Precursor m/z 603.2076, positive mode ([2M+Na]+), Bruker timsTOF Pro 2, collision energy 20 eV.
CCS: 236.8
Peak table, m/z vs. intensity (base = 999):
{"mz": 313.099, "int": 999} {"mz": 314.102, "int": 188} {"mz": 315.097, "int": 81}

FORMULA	C15H18N2O2S
PRECURSOR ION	C30H36N4NaO4S2+
